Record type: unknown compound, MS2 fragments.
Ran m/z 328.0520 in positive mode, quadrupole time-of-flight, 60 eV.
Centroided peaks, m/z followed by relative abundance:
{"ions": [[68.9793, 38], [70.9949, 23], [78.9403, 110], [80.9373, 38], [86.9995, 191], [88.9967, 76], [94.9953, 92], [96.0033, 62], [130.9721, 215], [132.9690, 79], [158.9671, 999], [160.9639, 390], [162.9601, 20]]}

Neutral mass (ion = [M+H]+): 328.0520 - 1.0073 = 327.0447 Da.
88 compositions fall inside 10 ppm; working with C13H14ClN3O3S (+0.9 ppm; RDBE 8).
So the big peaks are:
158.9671 C6H4ClOS+, loss of C7H11N3O2
130.9721 C5H4ClS+, loss of C8H11N3O3
96.0033 C5H4S+, loss of C8H11ClN3O3
94.9953 C5H3S+, loss of C8H12ClN3O3
Fragment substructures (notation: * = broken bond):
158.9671 *C(=O)c1scc(C)c1Cl
130.9721 *c1scc(C)c1Cl
96.0033 *c1scc(C)c1*
94.9953 *c1scc(C)c1*
Identification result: 4-(3-chloro-4-methylthiophene-2-carbonyl)-3-(3-methyl-1,2,4-oxadiazol-5-yl)morpholine (C13H14ClN3O3S) with SMILES Cc1noc(C2COCCN2C(=O)c2scc(C)c2Cl)n1.
